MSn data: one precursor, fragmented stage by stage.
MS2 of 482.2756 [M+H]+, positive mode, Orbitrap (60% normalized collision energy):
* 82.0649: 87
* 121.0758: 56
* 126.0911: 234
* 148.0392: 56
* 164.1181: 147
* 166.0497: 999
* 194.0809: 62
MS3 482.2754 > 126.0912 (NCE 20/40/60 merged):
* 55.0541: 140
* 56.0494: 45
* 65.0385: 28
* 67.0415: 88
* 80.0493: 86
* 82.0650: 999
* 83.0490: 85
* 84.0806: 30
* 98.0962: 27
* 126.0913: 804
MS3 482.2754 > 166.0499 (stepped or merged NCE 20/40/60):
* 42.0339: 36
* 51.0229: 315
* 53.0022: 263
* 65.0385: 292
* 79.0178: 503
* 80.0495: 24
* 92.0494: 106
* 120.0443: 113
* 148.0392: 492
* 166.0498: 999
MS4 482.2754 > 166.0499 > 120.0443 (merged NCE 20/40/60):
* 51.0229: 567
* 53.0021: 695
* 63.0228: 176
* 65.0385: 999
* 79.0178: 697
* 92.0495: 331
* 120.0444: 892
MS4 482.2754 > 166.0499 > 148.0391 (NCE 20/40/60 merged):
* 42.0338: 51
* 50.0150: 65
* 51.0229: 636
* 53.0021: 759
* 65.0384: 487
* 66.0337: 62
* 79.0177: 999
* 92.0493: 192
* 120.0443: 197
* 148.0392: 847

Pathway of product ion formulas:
C26H36N5O4+ -(C19H24N4O3)-> C7H12NO+
C26H36N5O4+ -(C18H28N4O)-> C8H8NO3+ -(CH2O2)-> C7H6NO+
C26H36N5O4+ -(C18H28N4O)-> C8H8NO3+ -(H2O)-> C8H6NO2+
{"formula": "C26H35N5O4", "smiles": "CCOC(=O)c1[nH]c(C)c(C(=O)N2CCC(CC(=O)N3CCN(c4ccccn4)CC3)CC2)c1C"}
